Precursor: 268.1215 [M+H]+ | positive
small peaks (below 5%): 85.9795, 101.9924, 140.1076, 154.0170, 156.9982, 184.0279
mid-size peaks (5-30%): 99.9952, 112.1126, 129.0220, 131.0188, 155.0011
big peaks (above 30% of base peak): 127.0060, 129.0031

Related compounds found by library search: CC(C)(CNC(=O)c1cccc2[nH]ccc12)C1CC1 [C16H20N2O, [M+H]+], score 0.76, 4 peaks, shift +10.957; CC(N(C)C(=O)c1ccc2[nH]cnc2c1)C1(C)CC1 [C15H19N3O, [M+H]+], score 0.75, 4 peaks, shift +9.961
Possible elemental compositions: C13H18ClN3O (+1.4 ppm), C9H19FN3O3P (-2.2 ppm), C6H15ClFN9 (+7.2 ppm), C10H18FNO6 (+9.0 ppm), C6H12F3N9 (-9.6 ppm); 16 CHNOPSFCl formulas within 10 ppm
Formula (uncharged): C13H18ClN3O
Fragment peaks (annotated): 155.0011 C6H4ClN2O+; 129.0220 C5H6ClN2+; 127.0060 C5H4ClN2+; 112.1126 C7H14N+
Equivalents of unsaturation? 6
Groups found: amide, pyrimidine, aryl chloride, long alkyl chain
Which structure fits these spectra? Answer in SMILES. Cc1ncc(Cl)c(C(=O)N2CCCCCCC2)n1
Instrument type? Bruker timsTOF Pro 2
CE: 40 eV
Collision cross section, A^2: 157.4
